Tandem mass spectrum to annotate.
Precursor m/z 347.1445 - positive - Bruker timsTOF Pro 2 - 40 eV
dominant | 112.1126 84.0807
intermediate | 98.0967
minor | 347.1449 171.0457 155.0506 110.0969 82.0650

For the [M+H]+ case the neutral comes to 347.1445 - 1.0073 = 346.1372 Da.
formula_candidates=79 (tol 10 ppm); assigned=C15H23FN2O4S; error=+2.8 ppm; rdbe=5
Can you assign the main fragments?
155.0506 C8H8FO2+, loss of C7H16N2O2S
112.1126 C7H14N+, loss of C8H10FNO4S
110.0969 C7H12N+, loss of C8H12FNO4S
98.0967 C6H12N+, loss of C9H12FNO4S
84.0807 C5H10N+, loss of C10H14FNO4S
Substructure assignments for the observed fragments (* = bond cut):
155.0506 *c1cc(OC)c(OC)cc1F
112.1126 *CC1CCCN1CC
110.0969 *CC1CCCN1CC
98.0967 *C1CCCN1CC
Best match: CCN1CCCC1CNS(=O)(=O)c1cc(OC)c(OC)cc1F [C15H23FN2O4S]
